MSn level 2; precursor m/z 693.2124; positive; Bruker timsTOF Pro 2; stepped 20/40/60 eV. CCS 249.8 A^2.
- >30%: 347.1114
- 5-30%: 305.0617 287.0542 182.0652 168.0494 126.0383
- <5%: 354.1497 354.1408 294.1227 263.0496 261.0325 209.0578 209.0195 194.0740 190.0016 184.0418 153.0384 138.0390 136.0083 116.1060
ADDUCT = [2M+H]+
FORMULA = C14H22N2O4S2
FRAGMENTS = 305.0617 C11H17N2O4S2+, 126.0383 C6H8NS+, 116.1060 C6H14NO+
RDBE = 5
GROUPS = amide; sulfonamide; thiophene
NAME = N-[2-(5-{[3-(propan-2-yloxy)azetidin-1-yl]sulfonyl}thiophen-2-yl)ethyl]acetamide
SMILES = C1C(OC(C)C)CN1S(=O)(=O)c1ccc(CCNC(C)=O)s1
